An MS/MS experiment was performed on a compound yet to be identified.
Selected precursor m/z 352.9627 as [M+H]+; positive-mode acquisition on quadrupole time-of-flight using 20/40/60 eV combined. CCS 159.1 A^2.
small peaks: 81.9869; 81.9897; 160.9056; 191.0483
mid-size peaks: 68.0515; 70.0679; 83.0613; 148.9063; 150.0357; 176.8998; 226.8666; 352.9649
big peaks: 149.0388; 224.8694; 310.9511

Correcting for [M+H]+, the parent compound comes out at 352.9627 - 1.0073 = 351.9554 Da.
Elemental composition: C10H13BrN2O3S2, +0.9 ppm, RDBE 5.
Interpreting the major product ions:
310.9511 C8H12BrN2O2S2+, loss of ketene (C2H2O)
224.8694 C4H2BrO2S2+, loss of C6H12N2O
149.0388 C4H9N2O2S+, loss of C6H5BrOS
83.0613 C4H7N2+, loss of C6H7BrO3S2
68.0515 C4H6N+, loss of C6H8BrNO3S2
Note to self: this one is CC(=O)NC1CCN(S(=O)(=O)c2sccc2Br)C1, C10H13BrN2O3S2.
